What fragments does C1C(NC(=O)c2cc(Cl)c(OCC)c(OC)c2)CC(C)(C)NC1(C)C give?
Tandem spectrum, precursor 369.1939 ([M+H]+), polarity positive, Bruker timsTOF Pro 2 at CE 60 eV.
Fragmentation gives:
185.001 100
213.032 52
157.006 20
169.977 15
81.070 13
129.011 9
94.042 8
143.998 6
126.995 6
93.034 6
123.117 5
111.000 4
141.982 4
99.000 4
95.086 3
79.055 3
Collision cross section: 194.7
